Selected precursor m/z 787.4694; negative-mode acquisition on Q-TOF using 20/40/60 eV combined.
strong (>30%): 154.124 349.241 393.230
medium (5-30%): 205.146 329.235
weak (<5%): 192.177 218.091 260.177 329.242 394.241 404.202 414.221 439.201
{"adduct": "[2M-H]-", "neutral_mass": "394.2380", "formula": "C20H31FN4O3", "precursor_ion": "C40H61F2N8O6-", "fragments": "349.241 C19H30FN4O-; 205.146 C11H17N4-; 154.124 C9H16NO-", "smiles": "CN(CC1CC(F)CN1Cc1nccn1C)C(=O)C1(C(=O)O)CCCCCC1"}
